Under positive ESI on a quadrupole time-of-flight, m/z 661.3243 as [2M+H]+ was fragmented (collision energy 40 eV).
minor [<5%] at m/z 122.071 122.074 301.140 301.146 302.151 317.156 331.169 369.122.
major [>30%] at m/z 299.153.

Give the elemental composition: C18H22N2O4. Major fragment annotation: 122.074 C8H10O+. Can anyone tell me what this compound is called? 2-(3,4-dimethoxyphenyl)-N-[(furan-3-yl)methyl]pyrrolidine-1-carboxamide. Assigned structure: COc1ccc(C2CCCN2C(=O)NCc2ccoc2)cc1OC.
